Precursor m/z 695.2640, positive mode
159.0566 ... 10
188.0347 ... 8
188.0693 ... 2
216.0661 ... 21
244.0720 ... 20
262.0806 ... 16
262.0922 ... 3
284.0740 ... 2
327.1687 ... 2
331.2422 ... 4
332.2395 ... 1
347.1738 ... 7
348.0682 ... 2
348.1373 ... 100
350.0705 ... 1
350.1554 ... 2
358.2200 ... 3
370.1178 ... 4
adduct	[2M+H]+
formula	C17H18FN3O4
precursor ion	C34H37F2N6O8+
fragments	244.0720 C12H10N3O3+
rdbe	10
smiles	Cc1c(C(=O)OCC2CC(F)C2)nnn1-c1ccc2c(c1)OCCO2
instrument	Bruker timsTOF Pro 2
collision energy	20/40/60 eV combined
ccs	259.9
